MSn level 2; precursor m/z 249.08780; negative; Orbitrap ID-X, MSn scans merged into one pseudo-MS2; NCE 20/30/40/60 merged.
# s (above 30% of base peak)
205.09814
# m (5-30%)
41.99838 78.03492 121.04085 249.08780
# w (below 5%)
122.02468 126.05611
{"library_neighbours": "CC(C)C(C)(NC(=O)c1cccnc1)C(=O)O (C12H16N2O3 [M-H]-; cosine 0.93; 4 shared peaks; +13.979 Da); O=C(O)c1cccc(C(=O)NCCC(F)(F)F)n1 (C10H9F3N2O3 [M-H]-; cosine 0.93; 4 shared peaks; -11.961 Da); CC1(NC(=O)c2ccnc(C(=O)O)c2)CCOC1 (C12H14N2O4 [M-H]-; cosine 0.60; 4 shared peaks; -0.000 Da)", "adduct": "[M-H]-", "formula": "C12H14N2O4", "fragments": "205.09814 C11H13N2O2-; 122.02468 C6H4NO2-; 121.04085 C6H5N2O-; 78.03492 C5H4N-; 41.99838 CNO-", "rdbe": "7", "smiles": "O=C(NCC1CCCO1)c1ccnc(C(=O)O)c1"}
